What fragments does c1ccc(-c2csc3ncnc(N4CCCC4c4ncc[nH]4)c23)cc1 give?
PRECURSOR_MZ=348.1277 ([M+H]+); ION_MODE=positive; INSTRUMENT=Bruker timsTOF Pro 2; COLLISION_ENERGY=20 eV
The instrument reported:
over 30%: 121.077 [C7H9N2+], 348.128 [C19H18N5S+]
5 to 30%: 228.060 [C12H10N3S+], 280.091 [C16H14N3S+]
